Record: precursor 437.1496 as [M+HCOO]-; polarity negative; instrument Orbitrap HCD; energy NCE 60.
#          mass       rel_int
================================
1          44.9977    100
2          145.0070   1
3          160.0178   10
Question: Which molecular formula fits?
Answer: C18H24N4O4S
Question: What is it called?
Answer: N-[(3-METHOXYPHENYL)METHYL]-1-[(1-METHYL-1H-IMIDAZOL-4-YL)SULFONYL]PIPERIDINE-4-CARBOXAMIDE
Question: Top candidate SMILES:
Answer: c1nc(S(=O)(=O)N2CCC(C(=O)NCc3cccc(OC)c3)CC2)cn1C
